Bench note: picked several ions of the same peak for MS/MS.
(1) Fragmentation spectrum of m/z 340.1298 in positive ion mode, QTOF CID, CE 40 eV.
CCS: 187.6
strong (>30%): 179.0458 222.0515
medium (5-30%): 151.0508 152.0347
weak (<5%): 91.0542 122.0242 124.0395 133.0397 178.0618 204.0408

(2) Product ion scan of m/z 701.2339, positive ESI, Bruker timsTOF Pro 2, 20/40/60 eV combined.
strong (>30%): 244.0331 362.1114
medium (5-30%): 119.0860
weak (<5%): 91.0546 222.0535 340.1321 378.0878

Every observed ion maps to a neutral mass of 339.1225 from 340.1298 as [M+H]+; 339.1223 from 701.2339 as [2M+Na]+.
{"formula": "C18H17N3O4", "fragments": "from the [M+H]+ precursor, 222.0515 C9H8N3O4+, 204.0408 C9H6N3O3+, 178.0618 C8H8N3O2+", "smiles": "CCC(OC(=O)c1cnc2c(c1)c(=O)[nH]c(=O)n2C)c1ccccc1", "name": "1-phenylpropyl 1-methyl-2,4-dioxo-1H,2H,3H,4H-pyrido[2,3-d]pyrimidine-6-carboxylate"}
